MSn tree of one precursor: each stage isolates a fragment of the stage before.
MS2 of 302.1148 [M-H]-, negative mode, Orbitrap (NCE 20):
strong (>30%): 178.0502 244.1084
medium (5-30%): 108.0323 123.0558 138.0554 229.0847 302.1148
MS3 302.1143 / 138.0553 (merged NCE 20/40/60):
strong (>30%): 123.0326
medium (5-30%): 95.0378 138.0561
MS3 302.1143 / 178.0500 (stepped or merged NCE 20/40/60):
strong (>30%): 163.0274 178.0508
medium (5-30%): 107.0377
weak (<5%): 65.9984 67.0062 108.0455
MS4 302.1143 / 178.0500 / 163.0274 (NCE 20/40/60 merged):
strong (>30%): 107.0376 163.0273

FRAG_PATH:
C15H16N3O4-, minus C8H8N2O2 gives C7H8NO2-
C15H16N3O4-, minus C6H8N2O gives C9H8NO3-, minus CH3 gives C8H5NO3-
{"formula": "C15H17N3O4", "smiles": "COc1ccc(NC(=O)Cn2cc(OC)c(=O)cc2C)cn1"}
